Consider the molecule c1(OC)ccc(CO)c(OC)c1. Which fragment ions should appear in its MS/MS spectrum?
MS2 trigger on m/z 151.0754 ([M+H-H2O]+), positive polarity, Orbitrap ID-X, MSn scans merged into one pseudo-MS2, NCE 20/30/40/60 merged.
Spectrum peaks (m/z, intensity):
41.039:2 45.033:3 50.015:3 51.023:11 52.031:15 63.023:5 65.039:44 77.039:14 78.046:50 79.054:2 91.054:100 95.049:27 106.041:4 107.049:4 121.065:94 124.052:5 139.075:14 151.075:42
